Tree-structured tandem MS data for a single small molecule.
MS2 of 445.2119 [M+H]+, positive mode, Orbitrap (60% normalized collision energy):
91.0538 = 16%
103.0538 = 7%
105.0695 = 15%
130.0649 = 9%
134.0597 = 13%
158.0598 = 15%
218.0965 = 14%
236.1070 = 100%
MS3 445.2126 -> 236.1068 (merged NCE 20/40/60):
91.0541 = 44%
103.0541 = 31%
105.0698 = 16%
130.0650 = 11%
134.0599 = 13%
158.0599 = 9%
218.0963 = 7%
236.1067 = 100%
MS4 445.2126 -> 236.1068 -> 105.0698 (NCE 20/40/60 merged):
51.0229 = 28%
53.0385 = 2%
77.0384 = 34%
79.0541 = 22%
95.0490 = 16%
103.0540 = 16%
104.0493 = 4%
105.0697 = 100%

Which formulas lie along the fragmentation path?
C27H29N2O4+ -(C11H15NO3)-> C16H14NO+ -(C8H5NO)-> C8H9+
Q: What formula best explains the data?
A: C27H28N2O4
Q: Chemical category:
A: Carboxylic acids and derivatives
Q: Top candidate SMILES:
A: COc1ccc(CCNC(=O)C(Cc2ccccc2)N2Cc3ccccc3C2=O)cc1OC
